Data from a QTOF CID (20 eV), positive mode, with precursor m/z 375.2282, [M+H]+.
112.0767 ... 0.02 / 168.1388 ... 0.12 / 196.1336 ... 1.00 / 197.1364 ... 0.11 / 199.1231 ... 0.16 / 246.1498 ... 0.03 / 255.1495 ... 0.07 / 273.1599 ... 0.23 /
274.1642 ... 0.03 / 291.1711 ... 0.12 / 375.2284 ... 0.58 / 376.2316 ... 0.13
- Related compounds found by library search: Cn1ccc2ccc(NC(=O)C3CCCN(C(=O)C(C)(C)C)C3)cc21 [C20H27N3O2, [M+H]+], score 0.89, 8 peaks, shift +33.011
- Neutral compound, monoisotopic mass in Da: 374.2206
- Anyone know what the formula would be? C21H30N2O4
- Annotated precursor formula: C21H31N2O4+
- Note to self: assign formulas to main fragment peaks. 273.1599 C16H21N2O2+; 199.1231 C13H15N2+; 196.1336 C11H18NO2+
- Canonical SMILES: C(C)(C)(C)C(=O)N1CCCC(C(=O)Nc2ccc(CC(C)C(=O)O)cc2)C1
